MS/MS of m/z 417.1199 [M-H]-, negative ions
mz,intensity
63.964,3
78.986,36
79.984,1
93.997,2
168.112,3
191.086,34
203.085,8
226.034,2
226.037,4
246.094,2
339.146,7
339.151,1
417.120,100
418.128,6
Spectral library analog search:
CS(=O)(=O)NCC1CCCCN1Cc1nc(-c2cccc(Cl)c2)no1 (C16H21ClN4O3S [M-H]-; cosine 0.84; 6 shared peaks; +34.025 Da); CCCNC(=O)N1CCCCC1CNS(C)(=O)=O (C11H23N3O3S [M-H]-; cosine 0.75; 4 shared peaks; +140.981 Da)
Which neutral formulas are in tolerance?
C16H29Cl2FN2O3S (+2.8 ppm), C15H24ClN6O4P (-3.2 ppm), C17H21F3N4O3S (-3.5 ppm), C14H27FN2O7S2 (+6.7 ppm); 208 CHNOPSFCl formulas within 10 ppm
Elemental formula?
C17H21F3N4O3S
Assign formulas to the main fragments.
339.146 C16H18F3N4O-, 191.086 C7H15N2O2S-, 78.986 CH3O2S-, 63.964 O2S-
Which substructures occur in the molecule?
tertiary amine, sulfonamide, benzene ring, piperidine, trifluoromethyl
Write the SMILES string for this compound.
CS(=O)(=O)NCC1CCCCN1Cc1nc(-c2cccc(C(F)(F)F)c2)no1
Which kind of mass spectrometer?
Bruker timsTOF Pro 2
CE:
20 eV
CCS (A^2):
198.8
